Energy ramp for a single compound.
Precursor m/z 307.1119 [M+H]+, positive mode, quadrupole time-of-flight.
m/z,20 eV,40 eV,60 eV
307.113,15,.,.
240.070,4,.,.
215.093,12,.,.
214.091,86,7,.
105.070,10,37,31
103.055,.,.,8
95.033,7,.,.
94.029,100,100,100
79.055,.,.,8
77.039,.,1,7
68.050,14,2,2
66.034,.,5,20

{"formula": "C15H18N2O3S", "smiles": "O=C(NCCS(=O)(=O)CCc1ccccc1)c1ccc[nH]1"}
